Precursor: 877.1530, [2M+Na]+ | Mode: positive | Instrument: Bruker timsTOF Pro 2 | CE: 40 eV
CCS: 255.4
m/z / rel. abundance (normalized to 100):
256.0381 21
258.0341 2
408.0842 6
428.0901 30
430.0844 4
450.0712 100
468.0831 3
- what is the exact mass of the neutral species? 427.0814
- What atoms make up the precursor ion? C36H32F6N6NaO8S2+
- Deduce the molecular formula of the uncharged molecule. C18H16F3N3O4S
- rdbe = 11
- Substructures: sulfonamide, benzene ring, pyrimidine, trifluoromethyl
- Structure, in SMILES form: CC(c1cccc(C(F)(F)F)c1)N(C)S(=O)(=O)c1ccc2[nH]c(=O)[nH]c(=O)c2c1
